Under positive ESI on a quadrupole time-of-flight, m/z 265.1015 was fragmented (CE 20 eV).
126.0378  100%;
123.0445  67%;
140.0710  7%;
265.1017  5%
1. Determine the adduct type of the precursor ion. [M+H]+
2. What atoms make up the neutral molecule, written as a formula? C13H16N2O2S
3. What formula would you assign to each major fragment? 140.0710 C7H10NO2+; 126.0378 C6H8NS+; 123.0445 C7H7O2+
4. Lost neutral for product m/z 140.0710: C6H7NS
5. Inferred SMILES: c1cnc(C(C)(C)NC(=O)c2c(C)coc2C)s1
